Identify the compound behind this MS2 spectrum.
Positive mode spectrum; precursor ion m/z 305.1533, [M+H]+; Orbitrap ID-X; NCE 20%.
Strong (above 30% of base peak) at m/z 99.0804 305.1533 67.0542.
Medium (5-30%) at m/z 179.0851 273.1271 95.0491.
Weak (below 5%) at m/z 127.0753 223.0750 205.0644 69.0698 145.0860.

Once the [M+H]+ adduct is accounted for, M = 305.1533 - 1.0073 = 304.1460 Da.
Of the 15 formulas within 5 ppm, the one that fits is C13H24N2O4S (+1.1 ppm, RDBE 3).
Working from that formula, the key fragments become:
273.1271 C12H21N2O3S+, loss of methanol (CH4O)
223.0750 C7H15N2O4S+, loss of C6H10
179.0851 C6H15N2O2S+, loss of C7H10O2
127.0753 C7H11O2+, loss of C6H14N2O2S
99.0804 C6H11O+, loss of C7H14N2O3S
95.0491 C6H7O+, loss of C7H18N2O3S
67.0542 C5H7+, loss of C8H18N2O4S
Portions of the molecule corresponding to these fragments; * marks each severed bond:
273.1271 *CC1(C(=O)N2CC(C)C(CS(N)(=O)=O)C2)CCC1
179.0851 *N1CC(C)C(CS(N)(=O)=O)C1
127.0753 *C(=O)C1(COC)CCC1
99.0804 *C1(COC)CCC1
Match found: C13H24N2O4S / COCC1(C(=O)N2CC(C)C(CS(N)(=O)=O)C2)CCC1
